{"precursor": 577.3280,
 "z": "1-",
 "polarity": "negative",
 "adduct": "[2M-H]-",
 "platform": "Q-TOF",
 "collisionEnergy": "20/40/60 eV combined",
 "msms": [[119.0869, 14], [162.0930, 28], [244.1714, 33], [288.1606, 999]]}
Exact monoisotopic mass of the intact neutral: 289.1678
Candidate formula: C17H23NO3
What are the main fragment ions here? 288.1606 C17H22NO3-, 244.1714 C16H22NO-
Write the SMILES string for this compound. CC(C)c1cccc(C(=O)NC2CCC(C(=O)O)CC2)c1
